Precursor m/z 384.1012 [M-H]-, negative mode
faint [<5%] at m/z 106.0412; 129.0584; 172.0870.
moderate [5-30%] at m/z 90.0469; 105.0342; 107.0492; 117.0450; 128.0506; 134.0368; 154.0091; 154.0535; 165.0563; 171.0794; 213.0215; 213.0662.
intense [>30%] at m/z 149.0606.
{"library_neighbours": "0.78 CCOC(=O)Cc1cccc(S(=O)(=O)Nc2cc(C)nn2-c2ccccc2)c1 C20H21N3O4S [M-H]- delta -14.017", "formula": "C19H19N3O4S", "fragments": "213.0215 C9H9O4S-; 149.0606 C9H9O2-; 90.0469 C7H6-", "rdbe": "12", "smiles": "COC(=O)Cc1ccc(S(=O)(=O)Nc2cc(C)nn2-c2ccccc2)cc1", "name": "methyl 2-{4-[(3-methyl-1-phenyl-1H-pyrazol-5-yl)sulfamoyl]phenyl}acetate", "instrument": "Bruker timsTOF Pro 2", "collision_energy": "60 eV", "ccs": "193.1"}
